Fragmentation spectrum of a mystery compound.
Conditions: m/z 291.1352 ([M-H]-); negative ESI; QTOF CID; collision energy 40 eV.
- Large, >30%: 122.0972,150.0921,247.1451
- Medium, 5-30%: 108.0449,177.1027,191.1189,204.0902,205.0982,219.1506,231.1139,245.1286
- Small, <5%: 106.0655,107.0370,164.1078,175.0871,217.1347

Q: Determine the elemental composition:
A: C15H20N2O4
Q: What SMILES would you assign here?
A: CC(C)Cc1cc(C(=O)N2CCCC2C(=O)O)cc(O)n1
